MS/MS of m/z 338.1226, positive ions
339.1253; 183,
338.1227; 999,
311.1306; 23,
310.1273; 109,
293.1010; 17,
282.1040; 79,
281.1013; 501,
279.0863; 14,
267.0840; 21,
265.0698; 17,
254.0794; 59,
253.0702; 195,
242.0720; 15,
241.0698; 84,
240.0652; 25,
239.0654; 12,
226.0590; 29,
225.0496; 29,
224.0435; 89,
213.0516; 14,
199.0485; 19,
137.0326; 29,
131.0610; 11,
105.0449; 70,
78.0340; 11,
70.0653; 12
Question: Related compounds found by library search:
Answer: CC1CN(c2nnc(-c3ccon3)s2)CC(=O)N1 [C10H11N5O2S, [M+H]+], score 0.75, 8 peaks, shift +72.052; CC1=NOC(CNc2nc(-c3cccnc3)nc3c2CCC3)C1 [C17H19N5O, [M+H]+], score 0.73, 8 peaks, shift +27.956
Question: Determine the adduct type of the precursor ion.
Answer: [M+H]+
Question: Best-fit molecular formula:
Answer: C15H14F3N5O
Question: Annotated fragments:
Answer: 310.1273 C14H15F3N5+; 281.1013 C13H12F3N4+; 253.0702 C11H8F3N4+; 241.0698 C10H8F3N4+; 224.0435 C10H5F3N3+
Question: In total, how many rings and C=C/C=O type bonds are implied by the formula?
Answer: 10
Question: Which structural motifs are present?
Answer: lactam; pyridine; piperazine; pyrimidine; trifluoromethyl
Question: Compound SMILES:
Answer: CC1CN(c2cc(C(F)(F)F)nc(-c3cccnc3)n2)CC(=O)N1
Question: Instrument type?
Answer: Bruker timsTOF Pro 2
Question: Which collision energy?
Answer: 20/40/60 eV combined
Question: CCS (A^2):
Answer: 182.2
